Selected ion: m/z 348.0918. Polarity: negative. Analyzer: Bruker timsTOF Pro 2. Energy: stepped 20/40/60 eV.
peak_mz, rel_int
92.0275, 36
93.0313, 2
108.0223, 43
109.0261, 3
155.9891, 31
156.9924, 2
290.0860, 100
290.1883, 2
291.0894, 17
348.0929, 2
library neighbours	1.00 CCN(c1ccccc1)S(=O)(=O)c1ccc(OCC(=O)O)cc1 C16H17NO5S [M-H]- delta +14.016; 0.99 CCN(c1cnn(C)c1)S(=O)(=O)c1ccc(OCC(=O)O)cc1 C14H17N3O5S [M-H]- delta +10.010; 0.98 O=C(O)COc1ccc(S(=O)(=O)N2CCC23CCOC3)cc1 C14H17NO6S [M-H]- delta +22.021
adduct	[M-H]-
formula	C17H19NO5S
fragments	290.0860 C15H16NO3S-, 92.0275 C6H4O-
groups	carboxylic acid; aniline nitrogen; sulfonamide; benzene ring
smiles	c1cc(S(=O)(=O)N(C)c2cc(C)cc(C)c2)ccc1OCC(=O)O
name	2-{4-[(3,5-dimethylphenyl)(methyl)sulfamoyl]phenoxy}acetic acid
